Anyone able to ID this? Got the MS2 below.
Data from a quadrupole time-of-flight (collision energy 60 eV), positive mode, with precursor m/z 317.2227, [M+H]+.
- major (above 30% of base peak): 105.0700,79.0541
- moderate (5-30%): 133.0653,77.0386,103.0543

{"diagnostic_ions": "77.0386 = phenyl", "formula": "C19H28N2O2", "name": "N-{[1-(2,4-dimethylbenzoyl)piperidin-3-yl]methyl}-2-methylpropanamide", "smiles": "c1cc(C(=O)N2CCCC(CNC(=O)C(C)C)C2)c(C)cc1C"}
